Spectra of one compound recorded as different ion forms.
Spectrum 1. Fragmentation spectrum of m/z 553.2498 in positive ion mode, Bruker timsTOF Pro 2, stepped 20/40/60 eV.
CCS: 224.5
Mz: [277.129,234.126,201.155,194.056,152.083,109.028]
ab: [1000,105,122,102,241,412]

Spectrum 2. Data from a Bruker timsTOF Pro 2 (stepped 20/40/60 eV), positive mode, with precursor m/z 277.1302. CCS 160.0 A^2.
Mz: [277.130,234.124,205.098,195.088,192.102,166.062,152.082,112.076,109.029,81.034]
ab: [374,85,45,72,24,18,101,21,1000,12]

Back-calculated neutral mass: 276.1213 from 553.2498 as [2M+H]+; 276.1229 from 277.1302 as [M+H]+.
FORMULA: C13H16N4O3
FRAGMENTS: from the [2M+H]+ precursor, 277.129 C13H17N4O3+, 152.083 C7H10N3O+, 109.028 C6H5O2+
SMILES: Cc1cocc1C(=O)N1CCCC(c2nnc(N)o2)C1
NAME: 5-[1-(4-methylfuran-3-carbonyl)piperidin-3-yl]-1,3,4-oxadiazol-2-amine
